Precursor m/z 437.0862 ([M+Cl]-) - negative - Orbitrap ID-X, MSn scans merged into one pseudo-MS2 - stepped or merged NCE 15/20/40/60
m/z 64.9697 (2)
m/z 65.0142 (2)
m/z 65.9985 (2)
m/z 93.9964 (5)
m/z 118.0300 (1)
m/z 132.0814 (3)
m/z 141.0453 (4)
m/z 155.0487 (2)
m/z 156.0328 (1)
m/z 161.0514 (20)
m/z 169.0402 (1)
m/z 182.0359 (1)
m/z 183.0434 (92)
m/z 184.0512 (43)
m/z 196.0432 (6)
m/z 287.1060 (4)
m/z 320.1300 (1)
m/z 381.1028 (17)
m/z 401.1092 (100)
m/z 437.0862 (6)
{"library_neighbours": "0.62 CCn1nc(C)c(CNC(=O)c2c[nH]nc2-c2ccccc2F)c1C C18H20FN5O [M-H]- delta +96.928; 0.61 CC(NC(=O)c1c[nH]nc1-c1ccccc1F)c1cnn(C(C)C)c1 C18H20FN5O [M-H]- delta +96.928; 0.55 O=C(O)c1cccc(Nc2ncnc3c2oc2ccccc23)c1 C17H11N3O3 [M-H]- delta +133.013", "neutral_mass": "402.1162", "candidate_formulas": "C18H26O6S2 (-0.7 ppm), C17H22O11 (+1.5 ppm), C19H19FN4O3S (+1.5 ppm), C17H21F3N4S2 (+2.1 ppm); 94 CHNOPSFCl formulas within 5 ppm", "formula": "C19H19FN4O3S", "groups": "amide; sulfonamide; benzene ring; pyrazole; aryl fluoride", "smiles": "CNS(=O)(=O)c1cccc(C(C)NC(=O)c2cn[nH]c2-c2ccccc2F)c1"}
